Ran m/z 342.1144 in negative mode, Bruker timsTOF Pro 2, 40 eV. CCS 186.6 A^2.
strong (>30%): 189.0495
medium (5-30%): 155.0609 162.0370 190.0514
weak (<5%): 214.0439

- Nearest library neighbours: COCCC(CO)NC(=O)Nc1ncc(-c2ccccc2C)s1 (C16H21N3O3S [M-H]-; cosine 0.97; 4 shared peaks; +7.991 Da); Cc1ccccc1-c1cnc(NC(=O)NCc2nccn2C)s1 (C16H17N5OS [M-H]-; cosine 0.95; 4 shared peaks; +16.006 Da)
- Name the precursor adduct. [M-H]-
- Monoisotopic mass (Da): 343.1215
- Write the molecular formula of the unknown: C15H17N7OS
- Assign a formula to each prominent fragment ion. 189.0495 C10H9N2S-, 162.0370 C9H8NS-
- Moieties: urea; benzene ring; thiazole
- Give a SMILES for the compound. Cc1ccccc1-c1cnc(NC(=O)NC(C)c2nnnn2C)s1
